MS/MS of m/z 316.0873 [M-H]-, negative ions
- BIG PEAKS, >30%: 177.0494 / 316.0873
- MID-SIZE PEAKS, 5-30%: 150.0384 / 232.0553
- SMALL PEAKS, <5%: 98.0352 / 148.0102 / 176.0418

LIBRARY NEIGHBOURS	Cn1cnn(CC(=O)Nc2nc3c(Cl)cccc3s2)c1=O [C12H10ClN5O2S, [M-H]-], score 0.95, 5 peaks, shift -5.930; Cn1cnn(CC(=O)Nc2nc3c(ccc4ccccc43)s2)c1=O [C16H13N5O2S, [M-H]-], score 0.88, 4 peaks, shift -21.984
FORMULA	C14H15N5O2S
FRAGMENTS	177.0494 C9H9N2S-; 150.0384 C8H8NS-
SMILES	c1c(CC)ccc2nc(NC(=O)Cn3ncn(C)c3=O)sc12
INSTRUMENT	Bruker timsTOF Pro 2
COLLISION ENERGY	20/40/60 eV combined
CCS	189.5
